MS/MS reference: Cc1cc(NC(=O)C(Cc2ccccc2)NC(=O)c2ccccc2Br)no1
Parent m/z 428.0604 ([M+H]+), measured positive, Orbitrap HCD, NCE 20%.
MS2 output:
<99.0552, 94> [C4H7N2O+]
<182.9442, 646> [C7H4BrO+]
<302.0178, 1000> [C15H13BrNO+]
<330.0128, 93> [C16H13BrNO2+]
